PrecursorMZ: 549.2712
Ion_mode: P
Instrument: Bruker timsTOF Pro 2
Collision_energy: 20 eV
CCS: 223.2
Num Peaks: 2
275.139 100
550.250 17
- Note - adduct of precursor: [2M+H]+
- Formula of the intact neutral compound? C15H18N2O3
- From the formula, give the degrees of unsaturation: 8
